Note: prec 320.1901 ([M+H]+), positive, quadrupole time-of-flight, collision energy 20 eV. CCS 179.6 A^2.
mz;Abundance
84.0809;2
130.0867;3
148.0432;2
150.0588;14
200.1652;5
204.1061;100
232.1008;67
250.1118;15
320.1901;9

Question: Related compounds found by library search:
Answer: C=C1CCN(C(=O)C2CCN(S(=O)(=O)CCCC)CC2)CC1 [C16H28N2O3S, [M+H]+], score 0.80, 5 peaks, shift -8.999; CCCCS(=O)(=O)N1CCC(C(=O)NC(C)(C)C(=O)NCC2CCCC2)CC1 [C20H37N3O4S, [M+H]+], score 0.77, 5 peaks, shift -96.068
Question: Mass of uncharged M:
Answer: 319.1817
Question: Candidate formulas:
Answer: C15H27ClFN3O (+0.5 ppm), C10H24F3N5O3 (-0.9 ppm), C15H29NO4S (+3.4 ppm); 17 CHNOPSFCl formulas within 10 ppm
Question: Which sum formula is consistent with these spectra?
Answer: C15H29NO4S
Question: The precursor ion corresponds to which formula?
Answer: C15H30NO4S+
Question: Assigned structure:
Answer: CCCCS(=O)(=O)N1CCC(C(=O)OCC(C)(C)C)CC1
